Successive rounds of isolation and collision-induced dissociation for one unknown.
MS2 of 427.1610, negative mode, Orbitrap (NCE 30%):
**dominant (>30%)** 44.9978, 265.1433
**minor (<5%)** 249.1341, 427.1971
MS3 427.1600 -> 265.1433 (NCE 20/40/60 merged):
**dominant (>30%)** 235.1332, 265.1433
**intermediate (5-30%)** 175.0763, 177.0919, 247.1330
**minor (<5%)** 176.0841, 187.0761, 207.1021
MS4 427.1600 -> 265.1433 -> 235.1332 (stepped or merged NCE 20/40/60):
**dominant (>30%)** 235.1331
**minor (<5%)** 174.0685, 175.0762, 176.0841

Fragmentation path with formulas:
C20H27O10- -(C5H6O6)-> C15H21O4- -(CH2O)-> C14H19O3-
State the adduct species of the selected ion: [M+HCOO]-. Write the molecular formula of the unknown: C19H26O8. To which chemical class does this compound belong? Prenol lipids / Sesquiterpenoids. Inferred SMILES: O(CC12CC(OC(C)=O)C(C)=CC1OC1C(O)C(O)C2(C)C12CO2)C(C)=O.
